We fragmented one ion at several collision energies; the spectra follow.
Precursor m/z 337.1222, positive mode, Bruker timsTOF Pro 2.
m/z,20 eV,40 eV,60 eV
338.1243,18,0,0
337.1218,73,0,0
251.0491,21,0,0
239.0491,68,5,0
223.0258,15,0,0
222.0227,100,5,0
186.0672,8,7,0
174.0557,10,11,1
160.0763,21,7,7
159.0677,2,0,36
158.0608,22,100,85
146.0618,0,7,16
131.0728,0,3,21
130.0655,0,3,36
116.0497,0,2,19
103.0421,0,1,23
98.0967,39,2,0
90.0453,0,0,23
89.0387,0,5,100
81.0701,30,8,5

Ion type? [M+H]+. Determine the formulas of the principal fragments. 251.0491 C11H11N2O3S+; 239.0491 C10H11N2O3S+; 222.0227 C10H8NO3S+; 160.0763 C10H10NO+; 158.0608 C10H8NO+; 131.0728 C9H9N+; 130.0655 C9H8N+; 116.0497 C8H6N+. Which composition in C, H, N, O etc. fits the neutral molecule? C16H20N2O4S. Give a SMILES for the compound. c1(S(=O)(=O)NCC2CCCCO2)ccc(-c2coc(C)n2)cc1.
